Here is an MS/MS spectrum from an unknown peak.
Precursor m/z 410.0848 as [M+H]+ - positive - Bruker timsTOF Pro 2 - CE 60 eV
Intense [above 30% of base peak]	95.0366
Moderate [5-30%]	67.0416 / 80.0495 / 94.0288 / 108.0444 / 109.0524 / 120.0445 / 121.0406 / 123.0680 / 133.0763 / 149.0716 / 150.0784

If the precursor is [M+H]+, then M = 410.0848 - 1.0073 = 409.0775 Da.
formula_candidates=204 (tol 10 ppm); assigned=C17H19N3O5S2; error=+2.2 ppm; rdbe=10
So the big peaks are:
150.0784 C8H10N2O+, loss of C9H10NO4S2
149.0716 C8H9N2O+, loss of C9H11NO4S2
121.0406 C6H5N2O+, loss of C11H15NO4S2
120.0445 C7H6NO+, loss of C10H14N2O4S2
109.0524 C6H7NO+, loss of C11H13N2O4S2
108.0444 C6H6NO+, loss of C11H14N2O4S2
95.0366 C5H5NO+, loss of C12H15N2O4S2
94.0288 C5H4NO+, loss of C12H16N2O4S2
80.0495 C5H6N+, loss of C12H14N2O5S2
Proposed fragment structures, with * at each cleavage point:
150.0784 *N1CC(C)Oc2ncccc21
149.0716 *N1CC(C)Oc2ncccc21
120.0445 *c1cccnc1OC(*)C
95.0366 *Oc1ncccc1*
Identification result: N-cyclopropyl-3-({3-methyl-1H,2H,3H-pyrido[2,3-b][1,4]oxazin-1-yl}sulfonyl)benzene-1-sulfonamide (C17H19N3O5S2) with SMILES CC1CN(S(=O)(=O)c2cccc(S(=O)(=O)NC3CC3)c2)c2cccnc2O1.
